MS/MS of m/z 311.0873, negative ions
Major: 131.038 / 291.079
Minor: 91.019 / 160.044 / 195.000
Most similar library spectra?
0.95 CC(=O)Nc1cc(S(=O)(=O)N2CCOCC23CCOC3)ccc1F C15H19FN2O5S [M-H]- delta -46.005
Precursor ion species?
[M-H]-
Monoisotopic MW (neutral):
312.0944
Anyone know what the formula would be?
C14H17FN2O3S
Label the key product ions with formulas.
291.079 C14H15N2O3S-, 131.038 C8H5NO-
Name:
N-(5-{2-azabicyclo[4.1.0]heptane-2-sulfonyl}-2-fluorophenyl)acetamide
SMILES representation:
CC(=O)Nc1cc(S(=O)(=O)N2CCCC3CC32)ccc1F
MS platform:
Bruker timsTOF Pro 2
Energy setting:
stepped 20/40/60 eV
CCS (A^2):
176.2
